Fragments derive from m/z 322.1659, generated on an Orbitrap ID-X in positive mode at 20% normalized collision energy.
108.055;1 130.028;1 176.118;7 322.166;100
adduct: [M+H]+
neutral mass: 321.1590
candidate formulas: C18H19N5O (-1.0 ppm), C13H19F4N5 (+3.0 ppm), C15H20FN5O2 (-4.6 ppm); 12 CHNOPSFCl formulas within 5 ppm
formula: C18H19N5O
fragments: 176.118 C10H14N3+
smiles: N#Cc1ccc(C(=O)NCC2CCN(c3ncccn3)CC2)cc1
